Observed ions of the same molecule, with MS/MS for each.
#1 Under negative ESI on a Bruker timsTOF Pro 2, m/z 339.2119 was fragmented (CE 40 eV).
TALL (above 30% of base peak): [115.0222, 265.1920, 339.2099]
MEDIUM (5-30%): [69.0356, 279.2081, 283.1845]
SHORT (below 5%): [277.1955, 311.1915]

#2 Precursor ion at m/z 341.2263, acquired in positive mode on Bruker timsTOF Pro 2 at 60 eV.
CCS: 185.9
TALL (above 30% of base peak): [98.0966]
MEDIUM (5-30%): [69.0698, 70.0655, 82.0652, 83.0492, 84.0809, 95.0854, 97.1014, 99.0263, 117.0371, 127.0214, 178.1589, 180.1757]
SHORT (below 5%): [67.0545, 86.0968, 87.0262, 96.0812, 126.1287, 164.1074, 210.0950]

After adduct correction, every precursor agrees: 340.2192 from 339.2119 as [M-H]-, 340.2190 from 341.2263 as [M+H]+.
Molecular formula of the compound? C18H32N2O2S
Q: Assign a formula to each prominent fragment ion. from the [M-H]- precursor, 283.1845 C15H27N2OS-; 279.2081 C16H27N2O2-; 265.1920 C15H25N2O2-; 115.0222 C5H7OS-; 69.0356 C4H5O-
Which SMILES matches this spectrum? O=C(NC1CCN(CC2CCCCC2)CC1)C1(O)CCSCC1
Record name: N-[1-(cyclohexylmethyl)piperidin-4-yl]-4-hydroxythiane-4-carboxamide
